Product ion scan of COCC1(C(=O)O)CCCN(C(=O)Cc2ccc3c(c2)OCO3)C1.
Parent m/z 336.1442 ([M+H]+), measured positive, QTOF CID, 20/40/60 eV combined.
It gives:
peaks <- data.frame(mass_to_charge = c(77.0384, 79.0541, 96.0810, 105.0338, 124.0760, 128.1074, 135.0444, 149.0597, 156.1021, 174.1131, 258.1124, 286.1064, 290.1390, 318.1341, 336.1444),
  rel_int = c(125, 59, 615, 64, 369, 253, 999, 44, 221, 475, 161, 54, 167, 230, 531),
  label = c("C6H5+", "C6H7+", "C6H10N+", "C7H5O+", "C7H10NO+", "C7H14NO+", "C8H7O2+", "C9H9O2+", "C8H14NO2+", "C8H16NO3+", "C15H16NO3+", "C16H16NO4+", "C16H20NO4+", "C17H20NO5+", "C17H22NO6+"))
